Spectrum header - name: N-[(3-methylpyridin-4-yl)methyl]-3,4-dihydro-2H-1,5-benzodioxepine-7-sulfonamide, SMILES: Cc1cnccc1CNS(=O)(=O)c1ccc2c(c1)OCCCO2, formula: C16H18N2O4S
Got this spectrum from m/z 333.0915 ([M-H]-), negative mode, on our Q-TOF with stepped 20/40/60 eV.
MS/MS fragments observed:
79.982 | 8 (H2NO2S-)
95.014 | 5
133.066 | 2 (C9H9O-)
134.062 | 4
149.061 | 3 (C9H9O2-)
151.076 | 2 (C9H11O2-)
164.072 | 4
198.023 | 3 (C8H8NO3S-)
200.002 | 3 (C7H6NO4S-)
213.023 | 3 (C9H9O4S-)
228.034 | 84 (C9H10NO4S-)
333.092 | 100 (C16H17N2O4S-)
Collision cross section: 177.6
